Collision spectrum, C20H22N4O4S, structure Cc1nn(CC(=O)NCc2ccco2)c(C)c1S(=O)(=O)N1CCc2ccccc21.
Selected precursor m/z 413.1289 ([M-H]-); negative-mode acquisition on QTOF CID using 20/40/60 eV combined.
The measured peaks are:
107.0618,29 "C6H7N2-"
108.0699,22 "C6H8N2-"
109.0776,20 "C6H9N2-"
171.0237,23 "C6H7N2O2S-"
172.0316,38
173.0391,39 "C6H9N2O2S-"
290.0980,68 "C14H16N3O2S-"
413.1290,100 "C20H21N4O4S-"
Collision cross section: 190.5
